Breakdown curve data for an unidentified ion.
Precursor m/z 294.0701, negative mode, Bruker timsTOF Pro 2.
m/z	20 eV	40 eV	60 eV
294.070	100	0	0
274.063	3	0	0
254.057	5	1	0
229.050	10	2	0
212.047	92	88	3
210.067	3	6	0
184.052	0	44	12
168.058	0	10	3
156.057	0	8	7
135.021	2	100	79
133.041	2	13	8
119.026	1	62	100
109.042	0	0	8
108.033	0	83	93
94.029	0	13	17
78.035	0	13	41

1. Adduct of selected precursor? [M-H]-
2. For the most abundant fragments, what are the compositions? 212.047 C11H6N3O2-, 184.052 C10H6N3O-, 135.021 C6H3N2O2-, 133.041 C7H5N2O-, 108.033 C5H4N2O-, 94.029 C5H4NO-, 78.035 C5H4N-
3. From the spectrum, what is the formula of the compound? C13H11F2N3O3
4. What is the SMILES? O=C(Nc1cccnc1OCC(F)F)c1ncccc1O
